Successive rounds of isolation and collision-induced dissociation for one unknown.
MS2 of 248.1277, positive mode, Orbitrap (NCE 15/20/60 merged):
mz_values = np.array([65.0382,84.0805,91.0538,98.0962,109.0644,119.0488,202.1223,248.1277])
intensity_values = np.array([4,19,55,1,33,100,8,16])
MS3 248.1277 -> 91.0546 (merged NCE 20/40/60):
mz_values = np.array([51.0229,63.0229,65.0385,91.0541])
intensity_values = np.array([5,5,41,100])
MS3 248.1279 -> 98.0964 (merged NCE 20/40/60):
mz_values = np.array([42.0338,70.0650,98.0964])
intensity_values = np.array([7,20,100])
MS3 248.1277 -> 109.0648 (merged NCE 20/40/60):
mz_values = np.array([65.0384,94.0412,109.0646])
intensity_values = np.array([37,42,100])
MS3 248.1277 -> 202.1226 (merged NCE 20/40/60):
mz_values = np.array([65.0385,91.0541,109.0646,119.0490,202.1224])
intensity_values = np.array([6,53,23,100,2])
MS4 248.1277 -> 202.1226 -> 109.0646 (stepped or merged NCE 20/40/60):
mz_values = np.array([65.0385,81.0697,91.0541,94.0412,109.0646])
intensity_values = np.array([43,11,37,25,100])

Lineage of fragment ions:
C14H18NO3+ -(C7H11NO3)-> C7H7+
C14H18NO3+ -(C8H6O3)-> C6H12N+
C14H18NO3+ -(CH2O2)-> C13H16NO+
1. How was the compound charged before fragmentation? [M+H]+
2. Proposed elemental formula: C14H17NO3
3. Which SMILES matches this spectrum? Cc1cccc(C(=O)N2CCCCC2C(=O)O)c1
4. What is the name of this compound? 1-(3-METHYLBENZOYL)PIPERIDINE-2-CARBOXYLIC ACID
